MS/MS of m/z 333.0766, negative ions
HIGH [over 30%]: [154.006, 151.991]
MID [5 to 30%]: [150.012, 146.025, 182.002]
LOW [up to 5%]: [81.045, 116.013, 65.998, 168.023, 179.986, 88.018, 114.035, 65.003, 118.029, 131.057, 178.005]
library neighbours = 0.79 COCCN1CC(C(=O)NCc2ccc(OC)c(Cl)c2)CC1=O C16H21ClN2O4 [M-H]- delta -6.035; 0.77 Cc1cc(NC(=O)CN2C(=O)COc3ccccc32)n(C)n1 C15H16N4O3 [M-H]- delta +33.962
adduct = [M-H]-
formula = C15H15ClN4O3
precursor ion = C15H14ClN4O3-
rdbe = 10
smiles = Cn1nccc1CNC(=O)CN1C(=O)COc2ccc(Cl)cc21
name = 2-(6-chloro-3-oxo-3,4-dihydro-2H-1,4-benzoxazin-4-yl)-N-[(1-methyl-1H-pyrazol-5-yl)methyl]acetamide
instrument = Bruker timsTOF Pro 2
collision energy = 60 eV
ccs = 172.7
